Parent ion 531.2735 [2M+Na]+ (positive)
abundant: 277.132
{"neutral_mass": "254.1419", "formula": "C16H18N2O", "instrument": "Bruker timsTOF Pro 2", "collision_energy": "20 eV", "ccs": "228.3"}
